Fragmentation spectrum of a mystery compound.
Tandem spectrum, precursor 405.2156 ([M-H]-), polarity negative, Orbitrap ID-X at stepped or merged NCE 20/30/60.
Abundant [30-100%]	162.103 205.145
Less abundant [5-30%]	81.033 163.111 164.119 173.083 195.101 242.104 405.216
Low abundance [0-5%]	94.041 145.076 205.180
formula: C21H26N8O
groups: urea, pyridine, pyrazole
smiles: CC1c2nnc(C3CCCC3)n2CCN1C(=O)Nc1ccn(Cc2ccncc2)n1
